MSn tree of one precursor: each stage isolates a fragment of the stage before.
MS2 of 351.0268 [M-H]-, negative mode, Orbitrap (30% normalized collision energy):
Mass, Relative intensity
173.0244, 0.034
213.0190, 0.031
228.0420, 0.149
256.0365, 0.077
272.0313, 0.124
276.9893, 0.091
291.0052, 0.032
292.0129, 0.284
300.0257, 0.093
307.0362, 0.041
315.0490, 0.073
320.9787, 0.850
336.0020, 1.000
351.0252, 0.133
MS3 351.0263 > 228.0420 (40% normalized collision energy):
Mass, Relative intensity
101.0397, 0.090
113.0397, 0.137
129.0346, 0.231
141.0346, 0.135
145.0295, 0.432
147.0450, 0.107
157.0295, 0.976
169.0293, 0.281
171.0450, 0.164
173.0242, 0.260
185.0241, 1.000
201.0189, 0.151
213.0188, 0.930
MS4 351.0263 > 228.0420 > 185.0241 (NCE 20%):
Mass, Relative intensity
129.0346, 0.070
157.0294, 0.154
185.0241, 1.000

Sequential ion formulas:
C16H12ClO7- -(C3H4ClO3)-> C13H8O4- -(C2H3O)-> C11H5O3-
formula	C16H13ClO7
class	Phenylpropanoids and polyketides > Isocoumarins and derivatives
smiles	COC1=C(Cl)C(C)(O)c2c(oc(=O)c3c(O)cc(OC)cc23)C1=O
name	(1R)-2-chloro-1,7-dihydroxy-3,9-dimethoxy-1-methylbenzo[c]chromene-4,6-dione
